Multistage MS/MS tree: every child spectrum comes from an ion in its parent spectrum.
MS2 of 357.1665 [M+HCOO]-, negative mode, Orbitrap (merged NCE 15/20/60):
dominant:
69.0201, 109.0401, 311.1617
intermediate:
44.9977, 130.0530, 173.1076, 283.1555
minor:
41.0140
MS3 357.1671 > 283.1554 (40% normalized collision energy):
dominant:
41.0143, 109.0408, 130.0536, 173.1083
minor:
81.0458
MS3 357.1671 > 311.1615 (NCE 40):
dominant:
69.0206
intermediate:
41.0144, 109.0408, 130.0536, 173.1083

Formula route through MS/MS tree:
C17H21N6O3- -(CH2O2)-> C16H19N6O-
Neutral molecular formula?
C16H20N6O
Candidate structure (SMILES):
CC(C)n1ccc2c(NC(=O)CCCn3cnnn3)cccc21
